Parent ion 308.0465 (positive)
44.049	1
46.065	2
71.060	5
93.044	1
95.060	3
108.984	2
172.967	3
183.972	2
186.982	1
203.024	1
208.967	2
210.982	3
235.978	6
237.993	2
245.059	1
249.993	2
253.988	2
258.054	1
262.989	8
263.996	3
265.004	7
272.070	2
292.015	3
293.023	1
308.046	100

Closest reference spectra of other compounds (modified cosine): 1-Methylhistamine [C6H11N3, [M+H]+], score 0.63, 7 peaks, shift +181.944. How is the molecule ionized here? [M+H]+. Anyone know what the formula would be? C13H11Cl2N5. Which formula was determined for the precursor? C13H12Cl2N5+. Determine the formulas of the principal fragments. 292.015 C12H8Cl2N5+; 265.004 C11H7Cl2N4+; 262.989 C11H5Cl2N4+. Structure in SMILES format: CN(C)c1ncnc2c1cnn2-c1ccc(Cl)c(Cl)c1. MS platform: Orbitrap ID-X, MSn scans merged into one pseudo-MS2. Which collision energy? stepped or merged NCE 20/40/60.
